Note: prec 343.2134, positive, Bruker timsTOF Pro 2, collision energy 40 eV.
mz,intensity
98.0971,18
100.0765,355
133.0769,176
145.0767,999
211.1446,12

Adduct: [M+H]+
Formula: C19H26N4O2
Smiles: Cc1nc2ccccn2c1CN1CCCCC1C(=O)N1CCOCC1
